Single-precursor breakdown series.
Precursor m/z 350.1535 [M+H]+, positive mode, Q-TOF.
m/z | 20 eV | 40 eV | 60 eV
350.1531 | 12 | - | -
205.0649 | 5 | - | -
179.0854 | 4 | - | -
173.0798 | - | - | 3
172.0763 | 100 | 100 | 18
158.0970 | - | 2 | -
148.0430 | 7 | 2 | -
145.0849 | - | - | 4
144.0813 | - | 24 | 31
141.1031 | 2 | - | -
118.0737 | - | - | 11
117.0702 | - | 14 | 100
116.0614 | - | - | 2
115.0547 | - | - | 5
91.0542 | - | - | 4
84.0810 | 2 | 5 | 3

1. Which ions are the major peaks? 172.0763 C11H10NO+, 144.0813 C10H10N+
2. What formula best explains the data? C17H23N3O3S
3. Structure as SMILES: CNS(=O)(=O)C1CCN(C(=O)c2cc3c(C)cc(C)cc3[nH]2)CC1
